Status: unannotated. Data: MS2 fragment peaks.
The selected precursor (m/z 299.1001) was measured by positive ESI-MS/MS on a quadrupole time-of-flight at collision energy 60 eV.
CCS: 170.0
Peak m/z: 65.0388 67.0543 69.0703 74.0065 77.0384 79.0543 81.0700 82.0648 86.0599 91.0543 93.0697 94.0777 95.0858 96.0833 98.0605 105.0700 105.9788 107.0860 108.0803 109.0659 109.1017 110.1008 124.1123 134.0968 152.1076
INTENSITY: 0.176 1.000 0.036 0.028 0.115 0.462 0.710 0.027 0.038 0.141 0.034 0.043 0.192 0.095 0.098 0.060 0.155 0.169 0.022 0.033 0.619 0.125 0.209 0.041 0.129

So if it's [M+H]+, the molecule itself is 299.1001 - 1.0073 = 298.0928 Da.
Candidates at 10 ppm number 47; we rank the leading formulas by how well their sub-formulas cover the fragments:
C12H18N4OS2 +2.1 ppm, 95%
C11H14N4O6 +5.0 ppm, 92%
C16H14N2O4 -8.5 ppm, 92%
With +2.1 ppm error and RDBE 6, C12H18N4OS2 fits the fragments better than the alternatives.
Product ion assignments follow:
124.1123 C8H14N+, loss of C4H5N3OS2
109.1017 C8H13+, loss of C4H6N4OS2
95.0858 C7H11+, loss of C5H8N4OS2
81.0700 C6H9+, loss of C6H10N4OS2
79.0543 C6H7+, loss of C6H12N4OS2
67.0543 C5H7+, loss of C7H12N4OS2
65.0388 C5H5+, loss of C7H14N4OS2
Solution: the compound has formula C12H18N4OS2 and SMILES CSc1nsc(NC(=O)N2CCC3CCCCC32)n1.
